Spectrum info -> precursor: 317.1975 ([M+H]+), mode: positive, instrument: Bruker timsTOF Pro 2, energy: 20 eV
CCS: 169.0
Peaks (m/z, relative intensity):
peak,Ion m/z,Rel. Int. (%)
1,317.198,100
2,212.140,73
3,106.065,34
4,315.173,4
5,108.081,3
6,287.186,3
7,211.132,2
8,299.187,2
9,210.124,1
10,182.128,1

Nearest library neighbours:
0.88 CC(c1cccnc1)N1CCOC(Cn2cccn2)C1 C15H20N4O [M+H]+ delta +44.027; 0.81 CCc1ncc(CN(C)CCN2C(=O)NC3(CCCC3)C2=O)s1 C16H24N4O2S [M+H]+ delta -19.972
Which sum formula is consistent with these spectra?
C17H24N4O2
Major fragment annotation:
212.140 C10H18N3O2+; 106.065 C7H8N+
Substructure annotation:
methoxy; secondary amine; pyridine; pyrazole
Proposed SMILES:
COCCn1cc(C2OCCC2NCc2cnccc2C)cn1
